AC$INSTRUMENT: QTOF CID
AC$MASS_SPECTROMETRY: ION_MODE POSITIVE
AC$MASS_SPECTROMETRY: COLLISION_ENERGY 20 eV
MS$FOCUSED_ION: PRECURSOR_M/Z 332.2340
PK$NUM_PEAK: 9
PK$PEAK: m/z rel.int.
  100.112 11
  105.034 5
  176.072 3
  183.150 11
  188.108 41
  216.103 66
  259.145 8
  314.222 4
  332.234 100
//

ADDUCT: [M+H]+
FORMULA: C19H29N3O2
SMILES: CCN(CC)CCNC(=O)C1CCCCN1C(=O)c1ccccc1
